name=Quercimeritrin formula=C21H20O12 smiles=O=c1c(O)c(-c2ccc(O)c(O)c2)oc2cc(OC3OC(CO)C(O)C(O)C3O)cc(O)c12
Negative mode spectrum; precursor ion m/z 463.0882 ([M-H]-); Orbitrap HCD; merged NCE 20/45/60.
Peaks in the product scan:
+++ >30%: 151.0029 301.0344
++ 5-30%: 107.0132 121.0288 175.0028 300.0265 463.0875
+ <5%: 65.0027 169.0135 178.9977 273.0398
